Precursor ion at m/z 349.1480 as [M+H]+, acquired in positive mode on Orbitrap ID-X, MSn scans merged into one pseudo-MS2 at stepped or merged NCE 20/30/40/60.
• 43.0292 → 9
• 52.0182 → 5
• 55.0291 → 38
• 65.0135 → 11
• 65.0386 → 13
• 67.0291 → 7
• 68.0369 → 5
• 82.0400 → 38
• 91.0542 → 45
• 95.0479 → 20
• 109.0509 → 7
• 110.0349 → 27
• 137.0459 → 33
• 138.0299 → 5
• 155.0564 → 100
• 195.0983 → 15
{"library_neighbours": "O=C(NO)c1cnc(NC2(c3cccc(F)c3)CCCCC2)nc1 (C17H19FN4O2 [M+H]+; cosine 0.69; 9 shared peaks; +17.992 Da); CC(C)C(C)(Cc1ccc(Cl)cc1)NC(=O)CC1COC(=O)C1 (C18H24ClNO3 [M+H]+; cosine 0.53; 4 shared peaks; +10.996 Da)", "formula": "C17H18F2N4O2", "fragments": "155.0564 C5H7N4O2+, 137.0459 C5H5N4O+, 110.0349 C4H4N3O+, 95.0479 C4H5N3+, 91.0542 C7H7+", "groups": "amide, benzene ring, pyrimidine", "smiles": "O=C(NO)c1cnc(NC2(c3ccccc3)CCC(F)(F)CC2)nc1"}
